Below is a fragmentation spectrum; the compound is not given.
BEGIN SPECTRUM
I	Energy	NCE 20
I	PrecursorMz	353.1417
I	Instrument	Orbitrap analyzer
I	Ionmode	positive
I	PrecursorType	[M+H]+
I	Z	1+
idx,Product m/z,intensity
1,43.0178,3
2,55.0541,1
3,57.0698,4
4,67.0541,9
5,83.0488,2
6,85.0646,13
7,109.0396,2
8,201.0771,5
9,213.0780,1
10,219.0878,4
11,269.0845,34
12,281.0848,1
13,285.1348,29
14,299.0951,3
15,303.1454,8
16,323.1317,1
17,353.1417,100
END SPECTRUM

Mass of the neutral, [M+H]+ basis: 353.1417 - 1.0073 = 352.1344 Da
Accurate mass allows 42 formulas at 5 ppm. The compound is C16H18F2N4O3 (-0.8 ppm, 9 rings plus double bonds).
Interpretation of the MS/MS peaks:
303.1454 C15H19N4O3+, loss of CF2
285.1348 C15H17N4O2+, loss of CH2F2O
269.0845 C11H11F2N4O2+, loss of C5H8O
85.0646 C5H9O+, loss of C11H10F2N4O2
67.0541 C5H7+, loss of C11H12F2N4O3
Substructures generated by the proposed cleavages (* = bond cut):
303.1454 *Oc1ccc(NC(=O)c2cnn(C3CCOCC3)c2C)cn1
285.1348 *c1ccc(NC(=O)c2cnn(C3CCOCC3)c2C)cn1
269.0845 *n1ncc(C(=O)Nc2ccc(OC(F)F)nc2)c1C
85.0646 *C1CCOCC1
Correct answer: Cc1c(C(=O)Nc2ccc(OC(F)F)nc2)cnn1C1CCOCC1 with formula C16H18F2N4O3
